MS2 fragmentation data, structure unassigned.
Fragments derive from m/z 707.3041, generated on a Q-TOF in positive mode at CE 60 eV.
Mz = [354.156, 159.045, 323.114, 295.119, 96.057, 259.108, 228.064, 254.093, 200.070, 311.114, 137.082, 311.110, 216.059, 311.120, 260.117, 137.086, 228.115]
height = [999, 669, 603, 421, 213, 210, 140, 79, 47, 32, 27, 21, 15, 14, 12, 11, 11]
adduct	[2M+H]+
formula	C18H19N5O3
smiles	CNC(=O)C1Cn2c(C)nnc2CN1C(=O)c1cc2cccc(C)c2o1
